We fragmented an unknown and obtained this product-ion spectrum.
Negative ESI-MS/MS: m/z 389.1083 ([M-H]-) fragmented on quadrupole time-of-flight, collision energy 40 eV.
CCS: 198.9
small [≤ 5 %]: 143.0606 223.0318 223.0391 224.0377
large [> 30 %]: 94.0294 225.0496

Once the [M-H]- adduct is accounted for, M = 389.1083 + 1.0073 = 390.1156 Da.
formula_candidates=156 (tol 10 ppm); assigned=C21H18N4O2S; error=+1.4 ppm; rdbe=15
Fragment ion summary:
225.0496 C13H9N2S-, loss of C8H8N2O2
94.0294 C5H4NO-, loss of C16H13N3OS
These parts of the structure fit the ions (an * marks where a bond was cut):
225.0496 *c1cn(-c2ccccc2)nc1-c1cccs1
94.0294 *n1ccccc1=O
Output: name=N-[2-(2-oxo-1,2-dihydropyridin-1-yl)ethyl]-1-phenyl-3-(thiophen-2-yl)-1H-pyrazole-4-carboxamide; formula=C21H18N4O2S; smiles=O=C(NCCn1ccccc1=O)c1cn(-c2ccccc2)nc1-c1cccs1
